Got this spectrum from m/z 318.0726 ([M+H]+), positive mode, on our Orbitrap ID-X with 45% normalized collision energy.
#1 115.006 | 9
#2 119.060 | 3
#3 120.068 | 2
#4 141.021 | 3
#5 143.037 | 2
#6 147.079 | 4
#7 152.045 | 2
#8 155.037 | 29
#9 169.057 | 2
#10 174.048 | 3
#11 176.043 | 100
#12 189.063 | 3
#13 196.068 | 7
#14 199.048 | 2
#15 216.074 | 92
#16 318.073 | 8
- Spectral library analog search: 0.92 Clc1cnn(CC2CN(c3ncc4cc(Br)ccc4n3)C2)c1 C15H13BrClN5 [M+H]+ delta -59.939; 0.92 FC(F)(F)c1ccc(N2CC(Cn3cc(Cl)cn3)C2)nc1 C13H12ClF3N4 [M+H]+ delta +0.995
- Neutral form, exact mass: 317.0655
- What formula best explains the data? C12H11ClF3N5
- What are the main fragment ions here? 216.074 C9H9F3N3+, 196.068 C9H8F2N3+, 176.043 C6H5F3N3+, 155.037 C7H8ClN2+, 147.079 C8H9N3+, 141.021 C6H6ClN2+, 119.060 C7H7N2+, 115.006 C4H4ClN2+
- Notes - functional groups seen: pyrazole, pyrimidine, trifluoromethyl, aryl chloride
- Propose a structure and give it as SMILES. FC(F)(F)c1cc(N2CC(Cn3cc(Cl)cn3)C2)ncn1
